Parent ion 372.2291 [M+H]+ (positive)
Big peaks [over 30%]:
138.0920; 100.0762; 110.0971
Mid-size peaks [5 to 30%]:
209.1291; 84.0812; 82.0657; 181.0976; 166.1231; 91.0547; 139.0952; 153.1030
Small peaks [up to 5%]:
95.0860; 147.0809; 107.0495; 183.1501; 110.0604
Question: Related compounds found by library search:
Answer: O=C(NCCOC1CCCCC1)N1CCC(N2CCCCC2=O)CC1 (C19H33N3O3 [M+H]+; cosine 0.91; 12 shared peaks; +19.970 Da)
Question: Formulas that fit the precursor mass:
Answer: C18H30FN3O4 (-0.6 ppm), C21H29N3O3 (+2.5 ppm), C16H30ClN7O (+4.8 ppm), C16H29F4N3O2 (+6.0 ppm), C14H34N3O6P (+8.9 ppm); 42 CHNOPSFCl formulas within 10 ppm
Question: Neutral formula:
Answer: C21H29N3O3
Question: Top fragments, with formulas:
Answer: 209.1291 C11H17N2O2+, 181.0976 C9H13N2O2+, 166.1231 C10H16NO+, 138.0920 C8H12NO+, 110.0971 C7H12N+, 100.0762 C5H10NO+, 84.0812 C5H10N+, 82.0657 C5H8N+
Question: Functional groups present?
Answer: lactam; urea; benzene ring; piperidine
Question: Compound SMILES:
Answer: O=C(NCC1CCOc2ccccc21)N1CCC(N2CCCCC2=O)CC1
Question: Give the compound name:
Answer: N-[(3,4-dihydro-2H-1-benzopyran-4-yl)methyl]-2-oxo-[1,4'-bipiperidine]-1'-carboxamide
Question: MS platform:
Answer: Bruker timsTOF Pro 2
Question: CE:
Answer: 60 eV
Question: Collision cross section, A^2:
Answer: 184.4
